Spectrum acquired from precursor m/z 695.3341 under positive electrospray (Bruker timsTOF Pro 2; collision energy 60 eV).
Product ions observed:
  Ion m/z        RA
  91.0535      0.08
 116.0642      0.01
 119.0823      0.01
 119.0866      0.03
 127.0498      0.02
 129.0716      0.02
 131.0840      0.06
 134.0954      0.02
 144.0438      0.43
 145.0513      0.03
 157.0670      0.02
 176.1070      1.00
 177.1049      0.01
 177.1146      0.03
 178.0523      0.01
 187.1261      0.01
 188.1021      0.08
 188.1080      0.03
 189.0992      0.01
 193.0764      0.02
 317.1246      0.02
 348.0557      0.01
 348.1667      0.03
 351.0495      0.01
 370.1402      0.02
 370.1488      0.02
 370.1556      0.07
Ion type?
[2M+H]+
exact_mass_neutral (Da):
347.1634
What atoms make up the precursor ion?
C42H43N6O4+
Fragmentation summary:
188.1080 C12H14NO+; 176.1070 C11H14NO+; 144.0438 C9H6NO+; 131.0840 C10H11+; 91.0535 C7H7+
Propose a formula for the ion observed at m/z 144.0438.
C9H6NO+
List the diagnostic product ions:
91.0535 = benzyl/tropylium
From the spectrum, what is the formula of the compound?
C21H21N3O2
Anyone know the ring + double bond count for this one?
13
Please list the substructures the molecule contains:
amide; lactam; nitrile; benzene ring
Translate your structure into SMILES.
Cc1ccc(C(=O)NCC2CC(=O)N(C)C2c2ccccc2)cc1C#N
